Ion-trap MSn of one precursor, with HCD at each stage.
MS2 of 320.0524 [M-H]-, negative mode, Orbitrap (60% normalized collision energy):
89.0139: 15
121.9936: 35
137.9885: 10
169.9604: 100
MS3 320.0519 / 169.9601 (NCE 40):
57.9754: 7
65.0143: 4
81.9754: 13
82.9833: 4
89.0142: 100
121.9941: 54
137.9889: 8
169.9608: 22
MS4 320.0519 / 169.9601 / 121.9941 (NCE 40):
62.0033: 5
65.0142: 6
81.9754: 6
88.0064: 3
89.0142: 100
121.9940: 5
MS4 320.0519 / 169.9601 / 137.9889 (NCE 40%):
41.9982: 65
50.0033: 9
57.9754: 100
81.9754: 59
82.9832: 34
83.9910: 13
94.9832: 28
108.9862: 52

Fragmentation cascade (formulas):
C14H14N3O2S2-, minus C9H12NO gives C5H2N2OS2-, minus OS gives C5H2N2S-
C14H14N3O2S2-, minus C9H12NO gives C5H2N2OS2-, minus S gives C5H2N2OS-
{"formula": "C14H15N3O2S2", "smiles": "COc1c(C)cnc(C[S+]([O-])c2nc3sccc3[nH]2)c1C"}
